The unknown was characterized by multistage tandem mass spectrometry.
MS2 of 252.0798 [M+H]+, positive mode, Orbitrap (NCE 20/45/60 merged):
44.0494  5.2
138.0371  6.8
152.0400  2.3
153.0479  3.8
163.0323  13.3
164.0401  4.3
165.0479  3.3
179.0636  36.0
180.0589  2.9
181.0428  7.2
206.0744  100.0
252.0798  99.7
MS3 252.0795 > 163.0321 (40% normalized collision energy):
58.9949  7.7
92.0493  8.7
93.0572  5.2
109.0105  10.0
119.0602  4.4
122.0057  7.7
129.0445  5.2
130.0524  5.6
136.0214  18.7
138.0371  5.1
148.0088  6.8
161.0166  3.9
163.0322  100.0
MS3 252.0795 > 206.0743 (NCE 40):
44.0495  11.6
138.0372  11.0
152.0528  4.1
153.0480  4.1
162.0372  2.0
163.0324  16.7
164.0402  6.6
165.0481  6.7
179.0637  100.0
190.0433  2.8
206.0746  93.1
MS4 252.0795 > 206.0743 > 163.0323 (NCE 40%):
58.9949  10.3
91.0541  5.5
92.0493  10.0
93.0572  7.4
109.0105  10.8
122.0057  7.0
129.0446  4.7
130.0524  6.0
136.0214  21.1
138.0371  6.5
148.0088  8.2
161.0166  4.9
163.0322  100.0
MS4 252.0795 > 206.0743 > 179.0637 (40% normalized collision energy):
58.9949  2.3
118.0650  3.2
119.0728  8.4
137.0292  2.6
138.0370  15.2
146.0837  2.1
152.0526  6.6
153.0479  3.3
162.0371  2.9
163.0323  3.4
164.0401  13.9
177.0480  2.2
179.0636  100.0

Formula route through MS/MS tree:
C11H14N3O2S+ -(C3H7NO2)-> C8H7N2S+
C11H14N3O2S+ -(CH2O2)-> C10H12N3S+ -(C2H5N)-> C8H7N2S+
C11H14N3O2S+ -(CH2O2)-> C10H12N3S+ -(CHN)-> C9H11N2S+
{"formula": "C11H13N3O2S", "name": "2-(5,6-Dimethyl-thieno[2,3-d]pyrimidin-4-ylamino)-propionic acid", "smiles": "Cc1sc2ncnc(NC(C)C(=O)O)c2c1C"}
